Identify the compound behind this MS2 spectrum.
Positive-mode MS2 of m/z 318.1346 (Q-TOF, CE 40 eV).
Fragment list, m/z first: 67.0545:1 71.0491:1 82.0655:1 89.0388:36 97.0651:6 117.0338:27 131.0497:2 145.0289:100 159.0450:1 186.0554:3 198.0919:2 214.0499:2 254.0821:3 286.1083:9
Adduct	[M+H]+
Formula	C17H19NO5
Smiles	COCC1CC(OC)CN1C(=O)c1cc2ccccc2c(=O)o1
